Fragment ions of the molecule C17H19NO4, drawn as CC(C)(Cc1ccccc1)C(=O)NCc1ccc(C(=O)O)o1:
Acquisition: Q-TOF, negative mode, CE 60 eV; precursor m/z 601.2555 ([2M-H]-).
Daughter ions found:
256.1344 999
238.1237 102
200.1080 130
200.1046 178
176.1063 242
171.0700 55
170.0599 38
165.0803 85
164.0713 93
96.0441 207
CCS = 240.8
